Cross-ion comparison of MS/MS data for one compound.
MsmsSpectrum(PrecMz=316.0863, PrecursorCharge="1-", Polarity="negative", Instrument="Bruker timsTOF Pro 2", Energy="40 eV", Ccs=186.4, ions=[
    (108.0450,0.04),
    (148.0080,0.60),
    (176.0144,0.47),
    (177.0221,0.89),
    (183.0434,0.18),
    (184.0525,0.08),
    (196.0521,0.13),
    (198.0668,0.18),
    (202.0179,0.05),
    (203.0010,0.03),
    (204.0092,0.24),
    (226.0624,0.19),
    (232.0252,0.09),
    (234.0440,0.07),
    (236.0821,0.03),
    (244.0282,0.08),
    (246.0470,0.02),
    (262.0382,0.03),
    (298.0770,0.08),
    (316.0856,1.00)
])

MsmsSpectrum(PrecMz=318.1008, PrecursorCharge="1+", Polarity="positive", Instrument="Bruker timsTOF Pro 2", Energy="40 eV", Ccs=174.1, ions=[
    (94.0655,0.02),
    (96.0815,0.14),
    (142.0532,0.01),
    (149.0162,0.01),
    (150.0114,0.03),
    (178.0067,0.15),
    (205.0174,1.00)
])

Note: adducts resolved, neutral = 317.0936 from 316.0863 as [M-H]-, 317.0935 from 318.1008 as [M+H]+.
Question: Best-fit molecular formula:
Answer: C16H16ClN3O2
Question: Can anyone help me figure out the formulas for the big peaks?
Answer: from the [M-H]- precursor, 298.0770 C16H13ClN3O-; 226.0624 C12H8N3O2-; 198.0668 C11H8N3O-; 196.0521 C11H6N3O-; 177.0221 C9H6ClN2-
Question: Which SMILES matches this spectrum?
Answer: O=C(c1c[nH]nc1-c1cccc(Cl)c1)N1CC(O)C2(CC2)C1
